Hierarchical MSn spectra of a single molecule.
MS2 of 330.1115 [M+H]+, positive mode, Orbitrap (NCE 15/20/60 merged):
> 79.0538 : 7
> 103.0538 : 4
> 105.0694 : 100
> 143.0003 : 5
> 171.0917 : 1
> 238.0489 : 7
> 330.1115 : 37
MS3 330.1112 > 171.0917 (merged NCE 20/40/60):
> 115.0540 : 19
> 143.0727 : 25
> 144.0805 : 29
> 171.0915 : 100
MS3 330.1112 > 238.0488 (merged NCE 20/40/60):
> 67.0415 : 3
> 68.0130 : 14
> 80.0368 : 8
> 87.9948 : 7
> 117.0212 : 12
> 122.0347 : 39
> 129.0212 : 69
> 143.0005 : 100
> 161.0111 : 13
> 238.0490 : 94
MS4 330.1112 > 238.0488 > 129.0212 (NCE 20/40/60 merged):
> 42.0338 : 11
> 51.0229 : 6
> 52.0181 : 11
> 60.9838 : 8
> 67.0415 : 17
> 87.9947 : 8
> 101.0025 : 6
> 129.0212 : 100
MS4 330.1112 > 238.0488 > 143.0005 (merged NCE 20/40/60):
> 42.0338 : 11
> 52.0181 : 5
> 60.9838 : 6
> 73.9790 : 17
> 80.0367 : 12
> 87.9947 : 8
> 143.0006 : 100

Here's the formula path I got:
C16H17ClN5O+ -(C5H6ClN3O)-> C11H11N2+
C16H17ClN5O+ -(C7H8)-> C9H9ClN5O+ -(C4H5N3)-> C5H4ClN2O+
1. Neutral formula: C16H16ClN5O
2. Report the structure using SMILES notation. Cc1ccccc1Cn1cc(NC(=O)c2nn(C)cc2Cl)cn1
